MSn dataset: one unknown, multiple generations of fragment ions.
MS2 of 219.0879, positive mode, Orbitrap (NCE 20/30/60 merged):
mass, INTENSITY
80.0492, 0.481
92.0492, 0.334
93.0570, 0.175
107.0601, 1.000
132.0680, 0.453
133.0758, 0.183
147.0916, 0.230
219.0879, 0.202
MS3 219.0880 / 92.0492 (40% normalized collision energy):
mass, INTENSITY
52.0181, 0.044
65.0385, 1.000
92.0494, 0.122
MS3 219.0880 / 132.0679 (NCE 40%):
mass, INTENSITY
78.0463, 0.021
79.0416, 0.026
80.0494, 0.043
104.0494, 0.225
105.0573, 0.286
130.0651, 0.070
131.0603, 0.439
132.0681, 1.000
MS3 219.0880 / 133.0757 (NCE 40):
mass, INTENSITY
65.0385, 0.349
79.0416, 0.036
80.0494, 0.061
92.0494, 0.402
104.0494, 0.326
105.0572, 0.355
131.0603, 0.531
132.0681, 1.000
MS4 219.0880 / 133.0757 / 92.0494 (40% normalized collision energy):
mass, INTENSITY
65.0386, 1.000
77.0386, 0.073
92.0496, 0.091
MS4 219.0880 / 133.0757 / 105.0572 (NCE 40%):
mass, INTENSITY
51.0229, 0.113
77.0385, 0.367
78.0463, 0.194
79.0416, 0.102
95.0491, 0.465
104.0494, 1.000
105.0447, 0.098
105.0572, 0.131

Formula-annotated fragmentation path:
C10H11N4O2+, minus C4H5N3O2 gives C6H6N+
ADDUCT: [M+H]+
FORMULA: C10H10N4O2
SMILES: Cc1c(C(=O)O)nnn1Cc1ccncc1
